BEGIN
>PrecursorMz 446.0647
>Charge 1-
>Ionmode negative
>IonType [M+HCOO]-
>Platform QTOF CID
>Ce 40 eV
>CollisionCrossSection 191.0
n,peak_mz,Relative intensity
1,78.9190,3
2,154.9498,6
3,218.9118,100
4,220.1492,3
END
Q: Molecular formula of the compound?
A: C17H24BrNO3S
Q: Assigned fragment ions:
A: 218.9118 C6H4BrO2S-, 154.9498 C6H4Br-, 78.9190 Br-
Q: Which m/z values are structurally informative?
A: 78.9190 = bromide
Q: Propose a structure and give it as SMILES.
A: CC1CCCC(NC(=O)C(C)CS(=O)(=O)c2ccc(Br)cc2)C1
